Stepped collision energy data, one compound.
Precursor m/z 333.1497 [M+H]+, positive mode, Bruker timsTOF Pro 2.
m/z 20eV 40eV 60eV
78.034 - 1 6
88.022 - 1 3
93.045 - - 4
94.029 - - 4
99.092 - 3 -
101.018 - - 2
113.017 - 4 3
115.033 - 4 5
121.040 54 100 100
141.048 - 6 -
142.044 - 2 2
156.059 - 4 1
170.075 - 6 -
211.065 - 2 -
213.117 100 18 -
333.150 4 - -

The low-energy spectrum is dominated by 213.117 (C9H17N4S+), the high-energy spectrum by 121.040 (C6H5N2O+).
Provide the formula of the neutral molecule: C15H20N6OS
SMILES: CCc1nsc(N2CCCN(C(=O)Nc3cccnc3)CC2)n1
